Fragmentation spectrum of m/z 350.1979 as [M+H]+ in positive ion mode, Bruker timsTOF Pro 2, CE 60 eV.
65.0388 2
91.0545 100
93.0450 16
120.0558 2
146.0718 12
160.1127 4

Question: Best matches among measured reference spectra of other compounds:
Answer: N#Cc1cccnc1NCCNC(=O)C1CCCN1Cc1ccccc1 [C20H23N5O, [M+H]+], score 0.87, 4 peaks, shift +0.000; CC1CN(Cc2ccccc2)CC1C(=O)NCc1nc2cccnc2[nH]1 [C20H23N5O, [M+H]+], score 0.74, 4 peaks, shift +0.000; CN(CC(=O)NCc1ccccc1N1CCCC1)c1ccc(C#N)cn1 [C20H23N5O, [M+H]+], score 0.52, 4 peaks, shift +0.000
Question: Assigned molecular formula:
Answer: C20H23N5O
Question: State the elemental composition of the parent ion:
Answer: C20H24N5O+
Question: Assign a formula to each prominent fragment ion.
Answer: 160.1127 C11H14N+, 146.0718 C8H8N3+, 93.0450 C5H5N2+, 91.0545 C7H7+
Question: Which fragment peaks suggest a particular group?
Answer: 91.0545 = benzyl/tropylium
Question: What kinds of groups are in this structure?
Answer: amide, tertiary amine, benzene ring, pyridine, pyrrolidine
Question: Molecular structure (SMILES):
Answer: CC(NC(=O)C1CCCN1Cc1ccccc1)c1nnc2ccccn12
